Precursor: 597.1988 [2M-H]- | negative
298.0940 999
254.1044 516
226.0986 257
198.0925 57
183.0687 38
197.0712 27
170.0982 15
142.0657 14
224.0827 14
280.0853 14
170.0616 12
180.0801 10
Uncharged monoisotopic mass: 299.1018. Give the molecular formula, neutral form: C14H13N5O3. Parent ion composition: C28H25N10O6-. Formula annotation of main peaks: 298.0940 C14H12N5O3-, 254.1044 C13H12N5O-, 198.0925 C13H12NO-. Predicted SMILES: O=C(O)CCC12CCC(=O)N1c1ccccc1-c1nnnn12. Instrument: Bruker timsTOF Pro 2. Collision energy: 40 eV. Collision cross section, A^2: 232.8.
